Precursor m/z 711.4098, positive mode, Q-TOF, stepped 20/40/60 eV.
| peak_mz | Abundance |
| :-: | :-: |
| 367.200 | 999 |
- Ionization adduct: [2M+Na]+
- What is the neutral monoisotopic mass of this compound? 344.2100
- Top-ranked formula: C20H28N2O3
- Main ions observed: 367.200 C20H28N2NaO3+
